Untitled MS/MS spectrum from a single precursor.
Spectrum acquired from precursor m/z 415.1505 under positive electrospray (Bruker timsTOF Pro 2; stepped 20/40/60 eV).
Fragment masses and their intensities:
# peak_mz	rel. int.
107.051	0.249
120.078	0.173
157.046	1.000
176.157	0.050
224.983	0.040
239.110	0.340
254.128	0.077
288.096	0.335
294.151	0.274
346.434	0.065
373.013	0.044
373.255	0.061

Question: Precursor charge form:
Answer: [M+NH4]+
Question: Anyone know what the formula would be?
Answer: C19H21F2NO4S
Question: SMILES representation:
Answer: c1c(CCS(=O)(=O)N(C)Cc2ccc(OC(F)F)cc2)ccc2c1CCO2
